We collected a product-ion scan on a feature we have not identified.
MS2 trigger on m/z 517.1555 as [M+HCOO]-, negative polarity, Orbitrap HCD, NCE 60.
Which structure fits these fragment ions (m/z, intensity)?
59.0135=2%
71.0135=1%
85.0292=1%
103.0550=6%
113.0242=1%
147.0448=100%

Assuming [M+HCOO]-, subtracting the adduct gives 517.1555 - 44.9982 = 472.1573 Da for the neutral.
Of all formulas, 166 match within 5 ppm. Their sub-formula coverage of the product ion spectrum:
C27H30Cl2O3 +0.2 ppm, 100%
C34H20N2O -0.6 ppm, 100%
C21H28O12 -1.7 ppm, 100%
Equal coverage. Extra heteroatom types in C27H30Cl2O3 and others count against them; C21H28O12 stands (-1.7 ppm, RDBE 8).
So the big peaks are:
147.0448 C9H7O2-, loss of C13H22O12
103.0550 C8H7-, loss of C14H22O14
This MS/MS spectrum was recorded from O=C(C=Cc1ccccc1)OC1C(CO)OC(CO)(OC2OC(CO)C(O)C(O)C2O)C1O, which has the formula C21H28O12.
